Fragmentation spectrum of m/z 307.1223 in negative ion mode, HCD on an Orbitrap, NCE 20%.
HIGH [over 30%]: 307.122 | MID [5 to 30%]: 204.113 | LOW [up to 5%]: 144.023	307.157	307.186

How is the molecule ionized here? [M-H]-
What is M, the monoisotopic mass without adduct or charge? 308.1307
Formula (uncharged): C14H20N4O2S
Output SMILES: COCc1nnc(NC(=O)C(CC(C)C)n2cccc2)s1
